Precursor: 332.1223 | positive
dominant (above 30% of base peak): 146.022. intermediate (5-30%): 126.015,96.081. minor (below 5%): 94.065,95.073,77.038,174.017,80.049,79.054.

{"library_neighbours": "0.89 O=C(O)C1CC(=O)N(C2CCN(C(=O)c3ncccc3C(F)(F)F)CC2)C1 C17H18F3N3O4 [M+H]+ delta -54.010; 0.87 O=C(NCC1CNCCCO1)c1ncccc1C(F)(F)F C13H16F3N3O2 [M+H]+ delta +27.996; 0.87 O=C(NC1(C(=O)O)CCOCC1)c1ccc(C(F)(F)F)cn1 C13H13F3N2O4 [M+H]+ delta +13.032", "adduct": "[M+H]+", "formula": "C14H16F3N3O3", "fragments": "146.022 C6H3F3N+; 126.015 C6H2F2N+; 96.081 C6H10N+; 95.073 C6H9N+; 94.065 C6H8N+", "smiles": "NC(=O)CC1(O)CCCN(C(=O)c2cccc(C(F)(F)F)n2)C1", "name": "2-{3-hydroxy-1-[6-(trifluoromethyl)pyridine-2-carbonyl]piperidin-3-yl}acetamide", "instrument": "Bruker timsTOF Pro 2", "collision_energy": "60 eV", "ccs": "167.3"}
